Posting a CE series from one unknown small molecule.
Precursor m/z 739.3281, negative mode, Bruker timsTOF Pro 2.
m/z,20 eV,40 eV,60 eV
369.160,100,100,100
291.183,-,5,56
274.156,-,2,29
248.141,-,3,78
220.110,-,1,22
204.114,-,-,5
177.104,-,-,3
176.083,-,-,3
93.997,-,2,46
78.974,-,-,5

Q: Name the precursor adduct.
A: [2M-H]-
Q: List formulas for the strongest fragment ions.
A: 369.160 C16H25N4O4S-; 291.183 C15H23N4O2-; 274.156 C15H20N3O2-; 248.141 C13H18N3O2-; 220.110 C11H14N3O2-; 93.997 CH4NO2S-
Q: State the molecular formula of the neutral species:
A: C16H26N4O4S
Q: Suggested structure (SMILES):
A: c12[nH]nc(C(=O)N3CCN(S(C)(=O)=O)C(C)(C)C3)c1CC(C)OC2C
